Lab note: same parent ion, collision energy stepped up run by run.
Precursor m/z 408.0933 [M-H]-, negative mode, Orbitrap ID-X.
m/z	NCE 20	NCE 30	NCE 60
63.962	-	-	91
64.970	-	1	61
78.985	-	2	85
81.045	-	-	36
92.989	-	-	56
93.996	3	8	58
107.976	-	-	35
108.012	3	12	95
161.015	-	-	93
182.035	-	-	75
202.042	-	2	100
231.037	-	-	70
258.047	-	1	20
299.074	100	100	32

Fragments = 108.012 C2H6NO2S-, 93.996 CH4NO2S-, 92.989 CH3NO2S-, 81.045 C4H5N2-, 78.985 CH3O2S-, 64.970 HO2S-, 63.962 O2S-
Formula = C17H17F2N5O3S
Smiles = CN1C(N)=NC(C)(c2cc(NC(=O)c3ccc(F)cn3)ccc2F)CS1(=O)=O
Name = Verubecestat
